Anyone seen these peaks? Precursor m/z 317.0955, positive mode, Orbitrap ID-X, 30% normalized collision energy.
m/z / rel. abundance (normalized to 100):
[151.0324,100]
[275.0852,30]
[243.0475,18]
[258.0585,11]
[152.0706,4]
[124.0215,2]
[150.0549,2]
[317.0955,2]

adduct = [M+H]+
formula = C16H16N2O3S
fragments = 275.0852 C14H15N2O2S+; 258.0585 C14H12NO2S+; 243.0475 C14H11O2S+; 152.0706 C8H10NO2+; 151.0324 C7H7N2S+
smiles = COc1ccc(C2CC(c3ccsc3)=NN2C(C)=O)cc1O
